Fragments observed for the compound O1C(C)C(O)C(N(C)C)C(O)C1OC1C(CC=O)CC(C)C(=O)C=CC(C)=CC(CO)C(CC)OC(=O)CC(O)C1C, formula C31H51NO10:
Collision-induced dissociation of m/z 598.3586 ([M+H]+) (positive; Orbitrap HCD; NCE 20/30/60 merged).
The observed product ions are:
58.065(8) [C3H8N+]
73.052(7) [C3H7NO+]
88.075(31) [C4H10NO+]
98.096(7) [C6H12N+]
132.102(12) [C6H14NO2+]
156.102(11) [C8H14NO2+]
174.112(100) [C8H16NO3+]
598.358(15) [C31H52NO10+]
